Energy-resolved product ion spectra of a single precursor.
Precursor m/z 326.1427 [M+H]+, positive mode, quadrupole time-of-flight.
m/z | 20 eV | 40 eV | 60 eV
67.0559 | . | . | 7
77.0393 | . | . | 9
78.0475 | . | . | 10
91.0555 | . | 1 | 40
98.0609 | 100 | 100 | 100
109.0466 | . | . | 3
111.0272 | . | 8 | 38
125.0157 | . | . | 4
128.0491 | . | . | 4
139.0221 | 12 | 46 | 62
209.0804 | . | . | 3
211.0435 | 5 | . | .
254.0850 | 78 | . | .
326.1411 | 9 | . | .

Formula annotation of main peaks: 254.0850 C12H16NO3S+; 139.0221 C7H7OS+; 111.0272 C6H7S+; 98.0609 C5H8NO+; 91.0555 C7H7+. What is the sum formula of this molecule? C16H23NO4S. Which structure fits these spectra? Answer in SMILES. Cc1ccc(S(=O)(=O)CCC(=O)N2CCOCC2(C)C)cc1.
